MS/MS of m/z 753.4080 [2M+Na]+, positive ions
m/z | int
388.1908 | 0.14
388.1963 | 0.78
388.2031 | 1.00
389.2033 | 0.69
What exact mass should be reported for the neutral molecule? 365.2103. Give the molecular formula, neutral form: C22H27N3O2. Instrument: Bruker timsTOF Pro 2. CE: 60 eV. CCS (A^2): 276.8.
